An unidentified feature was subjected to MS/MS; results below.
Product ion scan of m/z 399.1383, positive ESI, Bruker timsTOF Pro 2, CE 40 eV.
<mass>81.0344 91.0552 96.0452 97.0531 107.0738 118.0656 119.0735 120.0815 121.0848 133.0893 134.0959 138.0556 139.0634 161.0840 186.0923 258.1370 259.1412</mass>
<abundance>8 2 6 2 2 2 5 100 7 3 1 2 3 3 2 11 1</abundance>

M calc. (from [M+H]+): 399.1383 - 1.0073 = 398.1310 Da
10 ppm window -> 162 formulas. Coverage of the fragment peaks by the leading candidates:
C14H22N8O2S2 +0.8 ppm, 100%
C16H17F3N6O3 -1.0 ppm, 100%
C11H23N6O8P -1.2 ppm, 100%
C21H22N2O4S +2.5 ppm, 100%
Both C21H22N2O4S and C14H22N8O2S2 annotate the same product ions, yet the formula is C21H22N2O4S (+2.5 ppm, RDBE 12).
Main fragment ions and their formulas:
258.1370 C15H18N2O2+, loss of C6H5O2S
139.0634 C7H9NO2+, loss of C14H14NO2S
120.0815 C8H10N+, loss of C13H13NO4S
119.0735 C8H9N+, loss of C13H14NO4S
96.0452 C5H6NO+, loss of C16H17NO3S
81.0344 C5H5O+, loss of C16H18N2O3S
Assign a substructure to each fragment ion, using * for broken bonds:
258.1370 *N(CCC(=O)NCc1ccco1)c1ccc(C)cc1
139.0634 *CC(=O)NCc1ccco1
120.0815 *CN(*)c1ccc(C)cc1
119.0735 *CN(*)c1ccc(C)cc1
These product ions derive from N(CCC(=O)NCc1ccco1)(c1ccc(C)cc1)S(=O)(=O)c1ccccc1, molecular formula C21H22N2O4S.
